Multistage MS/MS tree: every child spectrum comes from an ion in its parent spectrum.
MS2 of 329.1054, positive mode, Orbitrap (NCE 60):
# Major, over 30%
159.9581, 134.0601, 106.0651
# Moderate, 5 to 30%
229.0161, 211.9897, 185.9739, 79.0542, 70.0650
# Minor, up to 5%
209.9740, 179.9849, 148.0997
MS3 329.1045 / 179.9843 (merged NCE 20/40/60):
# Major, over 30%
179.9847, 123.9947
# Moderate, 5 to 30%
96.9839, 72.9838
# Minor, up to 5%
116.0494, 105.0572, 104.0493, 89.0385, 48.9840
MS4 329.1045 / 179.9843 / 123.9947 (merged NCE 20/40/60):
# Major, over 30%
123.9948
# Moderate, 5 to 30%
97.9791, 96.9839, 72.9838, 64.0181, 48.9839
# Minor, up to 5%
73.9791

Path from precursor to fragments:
C18H18ClN2O2+, minus C10H15N gives C8H3ClNO2+, minus C2O2 gives C6H3ClN+
Adduct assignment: [M+H]+. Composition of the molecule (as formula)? C18H17ClN2O2. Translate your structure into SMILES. Cc1cc(N)ccc1C(=O)N1CCCC(=O)c2cc(Cl)ccc21.
